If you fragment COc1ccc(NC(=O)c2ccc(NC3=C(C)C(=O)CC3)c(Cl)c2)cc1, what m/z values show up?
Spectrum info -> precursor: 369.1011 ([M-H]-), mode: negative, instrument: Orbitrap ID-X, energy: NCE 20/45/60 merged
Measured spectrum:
moz = 107.0372 | i = 4 / moz = 200.0348 | i = 5 / moz = 218.0372 | i = 19 | annotation = C12H9ClNO- / moz = 219.0449 | i = 39 / moz = 220.0528 | i = 8 | annotation = C12H11ClNO- / moz = 247.0395 | i = 4 / moz = 318.0998 | i = 4 | annotation = C19H14N2O3- / moz = 369.0992 | i = 100 | annotation = C20H18ClN2O3-
